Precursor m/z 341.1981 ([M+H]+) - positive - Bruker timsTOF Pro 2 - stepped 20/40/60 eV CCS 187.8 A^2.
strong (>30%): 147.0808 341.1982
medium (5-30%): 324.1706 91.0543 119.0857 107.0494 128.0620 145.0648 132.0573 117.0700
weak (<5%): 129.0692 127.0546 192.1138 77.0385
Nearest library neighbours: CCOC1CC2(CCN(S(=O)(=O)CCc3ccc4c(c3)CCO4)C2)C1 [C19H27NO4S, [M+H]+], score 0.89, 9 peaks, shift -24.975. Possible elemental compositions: C13H30Cl2N6 (-0.2 ppm), C19H24N4O2 (+2.6 ppm), C16H34ClO3P (-7.6 ppm), C17H34Cl2O2 (-8.1 ppm), C24H24N2 (-9.2 ppm); 37 CHNOPSFCl formulas within 10 ppm. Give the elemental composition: C19H24N4O2. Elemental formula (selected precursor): C19H25N4O2+. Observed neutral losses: H3N (ammonia) to 324.1706. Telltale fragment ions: 107.0494 = hydroxybenzyl, 91.0543 = benzyl/tropylium. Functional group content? amide, tertiary amine, benzene ring, piperidine, pyrazole. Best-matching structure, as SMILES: NC(=O)c1cc(C2CCCN(CCc3ccc4c(c3)CCO4)C2)n[nH]1.
